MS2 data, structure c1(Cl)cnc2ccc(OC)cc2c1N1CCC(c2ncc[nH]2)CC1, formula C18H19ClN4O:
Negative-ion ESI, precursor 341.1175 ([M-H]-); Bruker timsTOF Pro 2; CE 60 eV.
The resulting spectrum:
192.009   1.00 (C9H5ClN2O-); 183.058   0.02; 182.049   0.04; 169.040   0.03 (C10H5N2O-); 158.049   0.03; 156.033   0.03
121.077   0.08 (C7H9N2-); 119.060   0.02 (C7H7N2-); 106.054   0.10 (C6H6N2-)
Collision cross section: 176.0
